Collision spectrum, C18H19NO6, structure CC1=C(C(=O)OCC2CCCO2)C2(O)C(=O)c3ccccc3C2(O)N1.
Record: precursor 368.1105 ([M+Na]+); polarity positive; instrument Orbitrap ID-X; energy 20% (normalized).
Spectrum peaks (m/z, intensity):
368.110: 100 (C18H19NNaO6+)
350.100: 28 (C18H17NNaO5+)
327.110: 5 (C18H17NO5+)
266.043: 7 (C13H9NNaO4+)
222.053: 13 (C12H9NNaO2+)
125.057: 3 (C5H10NaO2+)
